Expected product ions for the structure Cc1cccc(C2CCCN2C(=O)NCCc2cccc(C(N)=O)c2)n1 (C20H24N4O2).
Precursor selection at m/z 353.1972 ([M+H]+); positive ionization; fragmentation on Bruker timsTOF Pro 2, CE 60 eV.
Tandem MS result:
strong (>30%): 94.0656 [C6H8N+] 131.0733 [C9H9N+] 132.0809 [C9H10N+] 134.0969 [C9H12N+] 146.0968 [C10H12N+]
medium (5-30%): 107.0734 [C7H9N+] 133.0885 [C9H11N+] 144.0813 [C10H10N+]
